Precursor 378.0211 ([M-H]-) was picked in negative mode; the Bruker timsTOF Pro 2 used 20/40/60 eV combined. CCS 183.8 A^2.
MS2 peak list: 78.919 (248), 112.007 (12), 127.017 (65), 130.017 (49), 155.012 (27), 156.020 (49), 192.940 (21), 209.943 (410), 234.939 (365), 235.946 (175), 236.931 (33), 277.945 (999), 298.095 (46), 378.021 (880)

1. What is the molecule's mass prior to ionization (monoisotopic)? 379.0280
2. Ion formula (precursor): C14H13BrN5O3-
3. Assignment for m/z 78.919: Br-
4. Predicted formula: C14H14BrN5O3
5. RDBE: 10
6. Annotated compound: N-{2-[5-(6-bromo-2-oxo-2,3-dihydro-1H-1,3-benzodiazol-4-yl)-1,2,4-oxadiazol-3-yl]propan-2-yl}acetamide
7. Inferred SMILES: CC(=O)NC(C)(C)c1noc(-c2cc(Br)cc3[nH]c(=O)[nH]c23)n1
